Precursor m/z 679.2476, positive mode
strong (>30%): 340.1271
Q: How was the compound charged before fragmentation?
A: [2M+H]+
Q: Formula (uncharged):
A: C16H16F3N3O2
Q: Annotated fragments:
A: 340.1271 C16H17F3N3O2+
Q: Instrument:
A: Bruker timsTOF Pro 2
Q: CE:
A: 20 eV
Q: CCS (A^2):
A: 240.5
